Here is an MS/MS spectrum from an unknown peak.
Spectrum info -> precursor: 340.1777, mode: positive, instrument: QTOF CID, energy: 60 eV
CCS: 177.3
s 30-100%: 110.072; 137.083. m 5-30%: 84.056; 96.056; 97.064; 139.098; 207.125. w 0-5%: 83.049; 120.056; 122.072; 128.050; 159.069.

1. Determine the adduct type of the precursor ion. [M+H]+
2. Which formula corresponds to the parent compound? C18H21N5O2
3. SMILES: Cc1nnc2n1CCN(C(=O)C(Oc1ccccc1C#N)C(C)C)C2
